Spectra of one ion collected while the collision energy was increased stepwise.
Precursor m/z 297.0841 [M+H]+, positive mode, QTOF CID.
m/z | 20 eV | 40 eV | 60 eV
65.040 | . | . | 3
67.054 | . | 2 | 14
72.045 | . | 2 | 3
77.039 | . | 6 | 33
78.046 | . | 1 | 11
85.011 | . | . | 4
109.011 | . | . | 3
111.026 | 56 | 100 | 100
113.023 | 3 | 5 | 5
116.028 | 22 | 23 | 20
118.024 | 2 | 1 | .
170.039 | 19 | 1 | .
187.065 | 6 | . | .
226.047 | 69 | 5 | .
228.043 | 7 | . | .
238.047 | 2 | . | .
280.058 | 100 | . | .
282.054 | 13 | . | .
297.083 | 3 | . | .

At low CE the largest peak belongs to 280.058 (C12H14N3OS2+); by high CE, 111.026 (C6H7S+) is largest.
Fragments: 280.058 C12H14N3OS2+, 226.047 C9H12N3S2+, 170.039 C6H8N3OS+, 116.028 C3H6N3S+, 111.026 C6H7S+
Formula: C12H16N4OS2
Smiles: Cc1nnc(SCCC(N)=O)n1CCc1cccs1
